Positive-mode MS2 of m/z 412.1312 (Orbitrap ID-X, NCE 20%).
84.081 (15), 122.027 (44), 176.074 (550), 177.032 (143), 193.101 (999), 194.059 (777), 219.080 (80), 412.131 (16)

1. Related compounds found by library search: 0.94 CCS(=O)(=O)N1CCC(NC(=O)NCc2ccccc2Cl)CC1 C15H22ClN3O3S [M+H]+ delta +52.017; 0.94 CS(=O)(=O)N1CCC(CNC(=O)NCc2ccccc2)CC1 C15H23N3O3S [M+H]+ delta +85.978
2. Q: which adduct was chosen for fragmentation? [M+H]+
3. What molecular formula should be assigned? C16H21F4N3O3S
4. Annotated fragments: 219.080 C8H15N2O3S+; 194.059 C8H8F4N+; 193.101 C7H17N2O2S+; 177.032 C8H5F4+; 176.074 C7H14NO2S+; 122.027 C3H8NO2S+
5. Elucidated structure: CCS(=O)(=O)N1CCC(NC(=O)NCc2ccc(F)cc2C(F)(F)F)CC1
